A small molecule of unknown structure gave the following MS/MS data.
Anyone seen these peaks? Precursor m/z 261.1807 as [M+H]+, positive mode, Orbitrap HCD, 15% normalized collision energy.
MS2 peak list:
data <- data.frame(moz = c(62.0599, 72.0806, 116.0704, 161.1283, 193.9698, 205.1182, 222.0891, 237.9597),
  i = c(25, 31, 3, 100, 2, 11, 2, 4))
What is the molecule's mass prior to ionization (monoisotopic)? 260.1736. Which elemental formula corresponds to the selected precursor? C12H25N2O4+. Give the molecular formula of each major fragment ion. 205.1182 C8H17N2O4+, 161.1283 C7H17N2O2+, 72.0806 C4H10N+, 62.0599 C2H8NO+. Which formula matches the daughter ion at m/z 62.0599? C2H8NO+. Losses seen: C4H8 (butene) to 205.1182, C5H8O2 (C5H8O2 (Boc group as isobutene + CO2)) to 161.1283. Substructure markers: 72.0806 = valine immonium. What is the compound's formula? C12H24N2O4. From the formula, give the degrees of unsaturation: 2. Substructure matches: amide; carbamate. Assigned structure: CON(C)C(=O)C(NC(=O)OC(C)(C)C)C(C)C.
